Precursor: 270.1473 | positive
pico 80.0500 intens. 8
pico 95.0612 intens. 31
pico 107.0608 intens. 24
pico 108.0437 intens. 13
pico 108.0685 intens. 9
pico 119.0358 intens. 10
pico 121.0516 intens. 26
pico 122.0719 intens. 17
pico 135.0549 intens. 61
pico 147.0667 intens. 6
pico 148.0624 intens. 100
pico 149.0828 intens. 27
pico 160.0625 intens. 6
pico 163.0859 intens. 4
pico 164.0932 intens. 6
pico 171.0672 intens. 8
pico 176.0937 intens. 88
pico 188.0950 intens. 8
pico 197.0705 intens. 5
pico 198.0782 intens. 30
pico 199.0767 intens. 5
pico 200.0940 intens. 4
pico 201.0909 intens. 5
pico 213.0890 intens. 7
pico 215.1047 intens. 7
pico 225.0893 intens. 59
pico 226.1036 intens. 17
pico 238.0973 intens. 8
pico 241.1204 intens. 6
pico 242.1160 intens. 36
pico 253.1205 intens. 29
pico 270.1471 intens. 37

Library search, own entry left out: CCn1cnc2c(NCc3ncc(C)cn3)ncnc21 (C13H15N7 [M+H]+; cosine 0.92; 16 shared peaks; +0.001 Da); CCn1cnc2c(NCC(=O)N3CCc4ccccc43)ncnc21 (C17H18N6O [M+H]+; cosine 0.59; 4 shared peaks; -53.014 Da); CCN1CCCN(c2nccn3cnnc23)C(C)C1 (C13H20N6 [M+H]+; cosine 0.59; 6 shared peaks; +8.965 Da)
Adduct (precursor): [M+H]+
What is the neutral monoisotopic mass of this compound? 269.1389
Candidate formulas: C10H24FN3S2 (+1.7 ppm), C13H15N7 (+4.2 ppm), C9H20FN3O5 (+4.9 ppm); 20 CHNOPSFCl formulas within 10 ppm
What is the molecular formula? C13H15N7
Output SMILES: CCn1cnc2c(NCc3nccc(C)n3)ncnc21
MS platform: Bruker timsTOF Pro 2
Energy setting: 40 eV
